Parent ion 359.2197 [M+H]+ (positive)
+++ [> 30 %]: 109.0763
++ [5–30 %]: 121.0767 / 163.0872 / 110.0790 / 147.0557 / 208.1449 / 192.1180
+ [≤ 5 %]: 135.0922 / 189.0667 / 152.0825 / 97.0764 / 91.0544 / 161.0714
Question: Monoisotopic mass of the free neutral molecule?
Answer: 358.2117
Question: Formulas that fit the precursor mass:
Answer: C10H28ClFN10O (+1.2 ppm), C20H29F3O2 (+1.3 ppm), C18H26N6O2 (+2.0 ppm); 41 CHNOPSFCl formulas within 10 ppm
Question: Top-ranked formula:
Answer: C18H26N6O2
Question: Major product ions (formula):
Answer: 208.1449 C11H18N3O+, 163.0872 C9H11N2O+, 147.0557 C8H7N2O+, 121.0767 C7H9N2+, 109.0763 C6H9N2+
Question: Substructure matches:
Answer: amide, lactam, pyrazole
Question: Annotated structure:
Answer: CCN1C(=O)CCC(C(=O)NCc2cn(C)nc2C)C1c1ccnn1C
Question: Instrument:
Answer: Bruker timsTOF Pro 2
Question: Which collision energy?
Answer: 40 eV
Question: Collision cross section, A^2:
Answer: 183.3
